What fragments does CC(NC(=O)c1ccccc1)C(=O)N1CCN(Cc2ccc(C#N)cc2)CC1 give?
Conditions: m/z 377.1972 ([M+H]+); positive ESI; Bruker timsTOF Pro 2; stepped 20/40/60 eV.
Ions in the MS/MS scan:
m/z=77.0388 intensity=7 ion=C6H5+ / m/z=85.0763 intensity=7 ion=C4H9N2+ / m/z=105.0338 intensity=52 ion=C7H5O+ / m/z=116.0500 intensity=15 ion=C8H6N+ / m/z=148.0764 intensity=17 ion=C9H10NO+ / m/z=176.0714 intensity=14 ion=C10H10NO2+ / m/z=202.1347 intensity=100 ion=C12H16N3+ / m/z=377.1978 intensity=4 ion=C22H25N4O2+
CCS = 191.7
